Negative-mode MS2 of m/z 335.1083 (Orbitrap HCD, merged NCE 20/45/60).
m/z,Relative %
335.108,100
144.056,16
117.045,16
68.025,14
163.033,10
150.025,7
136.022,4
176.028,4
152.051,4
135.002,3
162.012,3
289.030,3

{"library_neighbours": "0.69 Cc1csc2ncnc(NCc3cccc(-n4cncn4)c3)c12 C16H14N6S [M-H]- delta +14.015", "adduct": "[M-H]-", "neutral_mass": "336.1157", "candidate_formulas": "C17H16N6S (-0.4 ppm), C19H19F3S (-1.1 ppm), C12H23ClF2O6 (+1.4 ppm); 37 CHNOPSFCl formulas within 5 ppm", "formula": "C17H16N6S", "groups": "benzene ring, thiophene, pyrimidine", "smiles": "CCc1cc2c(NCc3ccc(-n4cncn4)cc3)ncnc2s1"}
